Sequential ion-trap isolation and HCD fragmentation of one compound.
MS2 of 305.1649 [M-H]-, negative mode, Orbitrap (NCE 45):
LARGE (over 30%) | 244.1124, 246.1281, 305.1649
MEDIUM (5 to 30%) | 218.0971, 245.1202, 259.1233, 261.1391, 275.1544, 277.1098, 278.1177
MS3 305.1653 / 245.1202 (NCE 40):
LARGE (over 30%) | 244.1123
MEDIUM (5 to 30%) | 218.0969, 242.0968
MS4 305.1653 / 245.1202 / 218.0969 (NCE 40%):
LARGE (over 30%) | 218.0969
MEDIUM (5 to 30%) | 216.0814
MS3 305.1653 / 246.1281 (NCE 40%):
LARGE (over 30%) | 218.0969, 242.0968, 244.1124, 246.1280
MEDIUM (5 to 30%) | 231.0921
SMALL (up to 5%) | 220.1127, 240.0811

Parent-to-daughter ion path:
C20H21N2O-, minus C2H6NO gives C18H15N-, minus C2H3 gives C16H12N-
C20H21N2O-, minus C2H5NO gives C18H16N-
formula: C20H22N2O
smiles: OCCNC1CCCc2c1[nH]c1ccc(-c3ccccc3)cc21
name: CASIN
